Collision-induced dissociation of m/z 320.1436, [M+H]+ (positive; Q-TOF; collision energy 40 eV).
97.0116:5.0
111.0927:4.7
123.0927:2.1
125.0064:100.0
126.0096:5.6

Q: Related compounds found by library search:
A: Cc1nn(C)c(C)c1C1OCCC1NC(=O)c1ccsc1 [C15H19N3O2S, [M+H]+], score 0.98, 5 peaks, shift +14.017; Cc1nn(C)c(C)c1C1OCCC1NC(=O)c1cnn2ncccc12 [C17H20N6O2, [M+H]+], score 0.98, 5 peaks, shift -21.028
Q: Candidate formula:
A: C16H21N3O2S
Q: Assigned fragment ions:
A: 125.0064 C6H5OS+; 111.0927 C6H11N2+; 97.0116 C5H5S+
Q: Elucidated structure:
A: Cc1cscc1C(=O)NC1CCOC1c1c(C)nn(C)c1C
